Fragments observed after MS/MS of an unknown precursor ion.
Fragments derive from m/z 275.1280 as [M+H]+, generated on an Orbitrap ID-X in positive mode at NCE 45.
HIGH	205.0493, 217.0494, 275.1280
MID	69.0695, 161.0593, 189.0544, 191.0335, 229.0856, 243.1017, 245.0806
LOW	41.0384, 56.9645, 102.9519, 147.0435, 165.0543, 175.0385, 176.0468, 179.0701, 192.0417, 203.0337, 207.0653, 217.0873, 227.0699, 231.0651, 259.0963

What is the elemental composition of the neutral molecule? C16H18O4
Record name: Toddaculin
Compound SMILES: COc1cc2oc(=O)ccc2c(OC)c1CC=C(C)C
